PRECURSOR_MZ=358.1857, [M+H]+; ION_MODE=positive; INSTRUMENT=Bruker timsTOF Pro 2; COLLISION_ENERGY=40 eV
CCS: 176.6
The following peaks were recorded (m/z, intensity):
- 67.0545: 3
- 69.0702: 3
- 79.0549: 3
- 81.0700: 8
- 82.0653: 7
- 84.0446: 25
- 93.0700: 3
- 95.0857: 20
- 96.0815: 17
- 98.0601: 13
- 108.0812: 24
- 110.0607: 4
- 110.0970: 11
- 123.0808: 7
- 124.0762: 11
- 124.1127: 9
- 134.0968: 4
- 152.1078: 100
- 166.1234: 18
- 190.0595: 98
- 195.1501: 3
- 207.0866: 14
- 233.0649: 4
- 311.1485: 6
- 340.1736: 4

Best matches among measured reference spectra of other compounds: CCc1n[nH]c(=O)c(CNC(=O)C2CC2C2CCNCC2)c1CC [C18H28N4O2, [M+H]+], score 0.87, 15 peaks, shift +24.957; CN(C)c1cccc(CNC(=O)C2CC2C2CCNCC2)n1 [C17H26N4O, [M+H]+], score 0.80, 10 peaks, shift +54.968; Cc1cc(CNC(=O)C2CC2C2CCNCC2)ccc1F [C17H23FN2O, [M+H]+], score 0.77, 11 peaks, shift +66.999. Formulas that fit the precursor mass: C11H28N5O6P (+2.0 ppm), C16H22F3N5O (+2.2 ppm), C13H24ClN9O (-2.3 ppm), C15H32FNO3S2 (-6.6 ppm), C17H28ClN3O3 (-9.8 ppm); 45 CHNOPSFCl formulas within 10 ppm. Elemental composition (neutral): C16H22F3N5O. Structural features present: amide; secondary amine; piperidine; pyrimidine; trifluoromethyl. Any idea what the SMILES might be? O=C(NCCNc1nccc(C(F)(F)F)n1)C1CC1C1CCNCC1. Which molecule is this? (1R,2S)-2-(piperidin-4-yl)-N-(2-{[4-(trifluoromethyl)pyrimidin-2-yl]amino}ethyl)cyclopropane-1-carboxamide.
